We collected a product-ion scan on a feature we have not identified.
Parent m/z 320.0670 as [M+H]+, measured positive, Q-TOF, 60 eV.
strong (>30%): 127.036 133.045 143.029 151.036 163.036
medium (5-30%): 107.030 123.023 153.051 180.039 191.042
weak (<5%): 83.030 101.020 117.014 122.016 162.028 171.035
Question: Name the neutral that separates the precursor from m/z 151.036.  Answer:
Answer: C6H7N3OS
Question: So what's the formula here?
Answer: C15H11F2N3OS
Question: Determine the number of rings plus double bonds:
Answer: 11
Question: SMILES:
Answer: Cc1nc(-c2noc(C3CC3c3ccc(F)cc3F)n2)cs1
